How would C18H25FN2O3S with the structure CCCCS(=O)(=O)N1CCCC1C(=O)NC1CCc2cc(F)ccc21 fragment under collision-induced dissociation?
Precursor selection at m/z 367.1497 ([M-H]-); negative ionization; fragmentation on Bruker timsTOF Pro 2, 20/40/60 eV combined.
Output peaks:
108.0171 , 140 | 133.0485 , 618 | 181.0209 , 32 | 247.1255 , 999 | 248.0754 , 45
CCS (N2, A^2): 202.7
